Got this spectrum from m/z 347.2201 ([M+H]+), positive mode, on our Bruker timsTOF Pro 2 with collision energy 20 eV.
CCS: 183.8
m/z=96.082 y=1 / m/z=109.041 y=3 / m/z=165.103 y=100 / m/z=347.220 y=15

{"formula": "C17H26N6O2", "smiles": "Cc1c(C(=O)N2CCCC(O)(Cn3ccnn3)C2)cnn1CC(C)C"}
